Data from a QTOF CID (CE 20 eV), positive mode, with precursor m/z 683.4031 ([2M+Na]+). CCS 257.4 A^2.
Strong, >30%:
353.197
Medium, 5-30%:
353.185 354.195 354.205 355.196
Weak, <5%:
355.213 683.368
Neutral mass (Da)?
330.2056
Molecular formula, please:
C18H26N4O2
